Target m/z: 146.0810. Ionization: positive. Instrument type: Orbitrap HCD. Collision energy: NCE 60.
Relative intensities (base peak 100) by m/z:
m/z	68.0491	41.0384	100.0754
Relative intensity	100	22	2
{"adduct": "[M+H]+", "formula": "C6H11NO3", "precursor_ion": "C6H12NO3+", "smiles": "COC1CNC(C(=O)O)C1", "name": "(2s,4r)-4-methoxyproline"}
